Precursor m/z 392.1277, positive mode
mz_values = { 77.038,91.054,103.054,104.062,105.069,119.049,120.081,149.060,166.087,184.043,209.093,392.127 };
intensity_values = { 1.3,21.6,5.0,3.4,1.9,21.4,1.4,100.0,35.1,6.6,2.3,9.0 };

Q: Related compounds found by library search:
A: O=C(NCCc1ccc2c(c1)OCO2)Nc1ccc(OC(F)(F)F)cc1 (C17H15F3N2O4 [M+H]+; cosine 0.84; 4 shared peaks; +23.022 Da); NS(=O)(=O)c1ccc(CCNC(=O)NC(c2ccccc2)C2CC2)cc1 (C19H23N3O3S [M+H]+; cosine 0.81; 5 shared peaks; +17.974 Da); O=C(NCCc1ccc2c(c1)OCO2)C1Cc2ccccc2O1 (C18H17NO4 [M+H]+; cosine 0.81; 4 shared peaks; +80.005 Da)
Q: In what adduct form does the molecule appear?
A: [M+H]+
Q: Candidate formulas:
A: C18H21N3O5S (+0.6 ppm), C10H26ClN7O3S2 (-5.8 ppm), C12H21ClF3N5O4 (-7.7 ppm); 135 CHNOPSFCl formulas within 10 ppm
Q: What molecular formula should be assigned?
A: C18H21N3O5S
Q: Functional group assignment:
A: sulfonamide, urea, benzene ring
Q: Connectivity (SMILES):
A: CC(NC(=O)NCCc1ccc2c(c1)OCO2)c1cccc(S(N)(=O)=O)c1
Q: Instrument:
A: Bruker timsTOF Pro 2
Q: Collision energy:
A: stepped 20/40/60 eV
Q: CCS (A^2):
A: 186.3
